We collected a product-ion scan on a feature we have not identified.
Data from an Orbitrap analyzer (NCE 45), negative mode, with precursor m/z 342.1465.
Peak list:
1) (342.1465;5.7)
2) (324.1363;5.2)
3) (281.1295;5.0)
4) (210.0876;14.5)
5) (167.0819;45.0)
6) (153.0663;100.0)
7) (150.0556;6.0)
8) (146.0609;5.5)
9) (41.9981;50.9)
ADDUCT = [M-H]-
FORMULA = C18H21N3O4
SMILES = O=C(CN1C(=O)NC2(CCCC2)C1=O)NC1c2ccccc2CC1O
